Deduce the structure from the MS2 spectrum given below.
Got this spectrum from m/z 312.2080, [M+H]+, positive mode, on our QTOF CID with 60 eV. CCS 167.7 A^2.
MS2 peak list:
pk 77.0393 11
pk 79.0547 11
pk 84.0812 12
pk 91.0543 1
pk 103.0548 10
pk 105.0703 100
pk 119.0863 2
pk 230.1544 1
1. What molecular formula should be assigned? C19H25N3O
2. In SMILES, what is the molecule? Cc1ccc(CCC(=O)N2CCCC2Cn2ccnc2C)cc1
